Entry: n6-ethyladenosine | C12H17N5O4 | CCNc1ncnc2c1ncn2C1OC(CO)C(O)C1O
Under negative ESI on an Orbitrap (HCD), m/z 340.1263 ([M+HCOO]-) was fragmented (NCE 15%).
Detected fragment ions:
below 5%: 340.125
5-30%: 294.120 [C12H16N5O4-]
above 30% of base peak: 162.078 [C7H8N5-],44.998
